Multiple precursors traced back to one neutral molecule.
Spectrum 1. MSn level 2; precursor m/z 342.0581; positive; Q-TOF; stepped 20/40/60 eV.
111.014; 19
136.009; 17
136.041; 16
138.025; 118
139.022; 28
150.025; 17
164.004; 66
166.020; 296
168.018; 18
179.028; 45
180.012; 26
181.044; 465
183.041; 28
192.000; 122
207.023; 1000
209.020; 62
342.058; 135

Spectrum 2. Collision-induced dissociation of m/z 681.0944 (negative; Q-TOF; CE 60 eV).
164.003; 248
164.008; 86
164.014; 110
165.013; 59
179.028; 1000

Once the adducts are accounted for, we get 341.0508 from 342.0581 as [M+H]+; 341.0508 from 681.0944 as [2M-H]-.
Formula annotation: C13H15N3O4S2. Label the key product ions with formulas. from the [2M-H]- precursor, 179.028 C8H7N2OS-, 165.013 C7H5N2OS-. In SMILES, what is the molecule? c12cc(OC)ccc1nc(NC(=O)NC1CCS(=O)(=O)C1)s2.
